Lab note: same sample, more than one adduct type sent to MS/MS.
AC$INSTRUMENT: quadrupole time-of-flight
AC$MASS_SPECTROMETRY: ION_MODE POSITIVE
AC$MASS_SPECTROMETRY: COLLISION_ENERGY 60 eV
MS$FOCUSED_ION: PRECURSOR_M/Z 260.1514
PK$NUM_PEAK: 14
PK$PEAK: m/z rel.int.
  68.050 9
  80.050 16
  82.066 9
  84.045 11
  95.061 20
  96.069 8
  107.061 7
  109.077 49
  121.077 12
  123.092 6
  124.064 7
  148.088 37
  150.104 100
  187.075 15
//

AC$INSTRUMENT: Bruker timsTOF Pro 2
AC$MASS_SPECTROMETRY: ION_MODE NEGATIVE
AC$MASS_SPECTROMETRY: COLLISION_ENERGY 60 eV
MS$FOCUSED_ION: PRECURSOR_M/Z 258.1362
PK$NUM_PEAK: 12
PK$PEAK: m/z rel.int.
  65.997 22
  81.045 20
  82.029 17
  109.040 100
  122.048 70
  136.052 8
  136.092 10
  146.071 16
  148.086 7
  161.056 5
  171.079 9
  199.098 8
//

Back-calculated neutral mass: 259.1441 from 260.1514 as [M+H]+; 259.1435 from 258.1362 as [M-H]-.
{"formula": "C13H17N5O", "fragments": "from the [M+H]+ precursor, 150.104 C8H12N3+, 148.088 C8H10N3+, 121.077 C7H9N2+, 109.077 C6H9N2+, 95.061 C5H7N2+", "smiles": "N(Cc1nc(C)cc(=O)[nH]1)c1nc(C)nc(C)c1C"}
